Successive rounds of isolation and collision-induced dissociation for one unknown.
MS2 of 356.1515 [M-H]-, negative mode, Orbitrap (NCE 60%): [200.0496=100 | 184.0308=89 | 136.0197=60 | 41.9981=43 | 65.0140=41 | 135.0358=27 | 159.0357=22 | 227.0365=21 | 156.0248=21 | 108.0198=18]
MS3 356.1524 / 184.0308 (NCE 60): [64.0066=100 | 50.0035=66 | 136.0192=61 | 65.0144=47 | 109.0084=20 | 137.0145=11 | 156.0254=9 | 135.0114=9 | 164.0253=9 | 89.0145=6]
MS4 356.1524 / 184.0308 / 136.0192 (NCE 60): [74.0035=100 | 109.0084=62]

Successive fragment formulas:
C18H19FN5O2-, minus C8H16N2O2 gives C10H3FN3-, minus FHN2 gives C10H2N-
1. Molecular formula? C18H20FN5O2
2. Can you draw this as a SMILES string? N#Cc1c(F)cccc1-n1ccc(NC(=O)N2CCC(CCO)CC2)n1
3. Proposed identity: N-[1-(2-cyano-3-fluorophenyl)-1H-pyrazol-3-yl]-4-(2-hydroxyethyl)piperidine-1-carboxamide
